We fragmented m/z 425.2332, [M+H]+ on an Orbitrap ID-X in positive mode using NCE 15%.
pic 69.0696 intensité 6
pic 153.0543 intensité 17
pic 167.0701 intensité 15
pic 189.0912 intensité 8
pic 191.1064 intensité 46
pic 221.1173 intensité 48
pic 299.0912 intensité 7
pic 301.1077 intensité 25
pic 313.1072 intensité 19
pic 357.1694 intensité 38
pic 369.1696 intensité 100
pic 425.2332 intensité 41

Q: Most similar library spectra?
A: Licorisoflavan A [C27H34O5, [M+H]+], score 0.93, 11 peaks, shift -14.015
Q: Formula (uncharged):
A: C26H32O5
Q: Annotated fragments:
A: 369.1696 C22H25O5+; 357.1694 C21H25O5+; 313.1072 C18H17O5+; 301.1077 C17H17O5+; 221.1173 C13H17O3+; 191.1064 C12H15O2+; 167.0701 C9H11O3+; 153.0543 C8H9O3+
Q: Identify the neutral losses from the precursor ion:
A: C4H8 (butene) to 369.1696, C5H8 (isoprene (C5H8)) to 357.1694
Q: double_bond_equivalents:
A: 11
Q: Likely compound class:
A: O-methylated isoflavonoids
Q: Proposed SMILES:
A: COc1c(CC=C(C)C)c(O)cc2c1CC(c1ccc(O)c(CC=C(C)C)c1O)CO2
Q: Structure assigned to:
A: Licoricidin
Q: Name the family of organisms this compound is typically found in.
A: Fabaceae
